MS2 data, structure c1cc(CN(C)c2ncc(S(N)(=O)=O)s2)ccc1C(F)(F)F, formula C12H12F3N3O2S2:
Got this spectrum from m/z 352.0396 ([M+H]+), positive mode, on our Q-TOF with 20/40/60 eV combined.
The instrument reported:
strong (>30%): 159.042 352.040 109.045
medium (5-30%): 272.059
weak (<5%): 119.030 112.010 139.036 191.990 230.025
Collision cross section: 176.8
